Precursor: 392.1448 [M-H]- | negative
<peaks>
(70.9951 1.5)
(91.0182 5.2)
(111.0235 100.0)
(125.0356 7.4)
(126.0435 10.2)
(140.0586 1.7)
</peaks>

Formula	C19H24FN3O3S
Fragments	126.0435 C5H6N2O2-; 125.0356 C5H5N2O2-; 91.0182 C6H3O-
Groups	amide, benzene ring, thiazole, aryl fluoride
Smiles	CCC(NC(=O)c1sc(COc2ccc(F)cc2)nc1C)(C(N)=O)C(C)C
Instrument	Bruker timsTOF Pro 2
Collision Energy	60 eV
Ccs	198.8
